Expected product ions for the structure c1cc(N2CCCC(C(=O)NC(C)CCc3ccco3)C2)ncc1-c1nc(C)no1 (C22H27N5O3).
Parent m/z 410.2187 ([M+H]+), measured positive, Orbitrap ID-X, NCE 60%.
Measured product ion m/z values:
53.0385 ... 5 [C4H5+]; 67.0541 ... 10 [C5H7+]; 81.0334 ... 32 [C5H5O+]; 83.0239 ... 7 [C3H3N2O+]; 94.0651 ... 7 [C6H8N+]; 122.0237 ... 10; 159.0916 ... 6 [C10H11N2+]; 160.0997 ... 5 [C10H12N2+]; 178.0612 ... 10; 186.1026 ... 5 [C11H12N3+]; 189.0772 ... 35 [C9H9N4O+]; 203.0929 ... 9 [C10H11N4O+]; 215.0921 ... 29 [C11H11N4O+]; 243.1243 ... 100 [C13H15N4O+]; 253.1088 ... 4 [C14H13N4O+]; 271.1196 ... 7 [C14H15N4O2+]
